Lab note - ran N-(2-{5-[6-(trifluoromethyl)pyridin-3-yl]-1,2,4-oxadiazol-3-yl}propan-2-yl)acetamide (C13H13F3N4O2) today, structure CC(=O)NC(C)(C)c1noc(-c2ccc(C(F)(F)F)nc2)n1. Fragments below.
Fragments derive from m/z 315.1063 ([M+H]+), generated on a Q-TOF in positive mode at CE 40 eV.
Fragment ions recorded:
"146.0220","51" [C6H3F3N+] "155.0184","5" "174.0171","100" "196.0329","6" "216.0385","20" [C8H5F3N3O+]
"256.0698","22" [C11H9F3N3O+]
CCS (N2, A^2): 170.1
